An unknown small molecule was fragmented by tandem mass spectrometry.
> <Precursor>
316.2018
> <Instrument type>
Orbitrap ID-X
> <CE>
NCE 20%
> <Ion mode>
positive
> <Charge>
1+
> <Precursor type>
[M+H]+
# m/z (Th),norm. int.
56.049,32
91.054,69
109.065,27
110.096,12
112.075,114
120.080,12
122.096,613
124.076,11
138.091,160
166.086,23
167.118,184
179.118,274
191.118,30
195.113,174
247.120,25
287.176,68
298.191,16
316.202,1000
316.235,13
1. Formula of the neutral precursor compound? C18H25N3O2
2. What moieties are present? amide; secondary amine; benzene ring; piperidine
3. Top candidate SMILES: CN(Cc1ccccc1)C(=O)CNC(=O)C1CC12CCNCC2
